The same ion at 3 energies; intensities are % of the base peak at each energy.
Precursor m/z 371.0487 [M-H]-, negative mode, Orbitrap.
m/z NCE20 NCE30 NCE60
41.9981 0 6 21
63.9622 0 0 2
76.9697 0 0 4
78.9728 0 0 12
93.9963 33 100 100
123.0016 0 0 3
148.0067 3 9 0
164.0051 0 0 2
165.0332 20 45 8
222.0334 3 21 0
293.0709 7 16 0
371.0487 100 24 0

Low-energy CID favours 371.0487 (C13H15N4O5S2-), whereas high-energy CID favours 93.9963 (CH4NO2S-).
Fragments: 293.0709 C12H13N4O3S-, 222.0334 C9H8N3O2S-, 165.0332 C4H9N2O3S-, 93.9963 CH4NO2S-, 78.9728 HNO2S-, 41.9981 CNO-
Formula: C13H16N4O5S2
Smiles: CS(=O)(=O)NC(=O)CCNC(=O)CCc1nc(-c2ccsc2)no1
